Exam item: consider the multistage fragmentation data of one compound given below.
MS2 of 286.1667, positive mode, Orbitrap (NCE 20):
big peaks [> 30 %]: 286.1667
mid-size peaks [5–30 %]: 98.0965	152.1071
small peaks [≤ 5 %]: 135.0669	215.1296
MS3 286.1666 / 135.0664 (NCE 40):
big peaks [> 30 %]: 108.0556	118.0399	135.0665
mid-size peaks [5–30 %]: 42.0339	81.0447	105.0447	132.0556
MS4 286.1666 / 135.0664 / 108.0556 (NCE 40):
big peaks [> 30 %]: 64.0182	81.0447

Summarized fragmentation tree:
C15H20N5O+, minus C9H13NO gives C6H7N4+, minus CHN gives C5H6N3+
Question: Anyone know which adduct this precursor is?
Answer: [M+H]+
Question: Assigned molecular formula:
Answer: C15H19N5O
Question: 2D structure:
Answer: C=CC(=O)N1CC(Nc2ncnc3[nH]ccc23)CCC1C
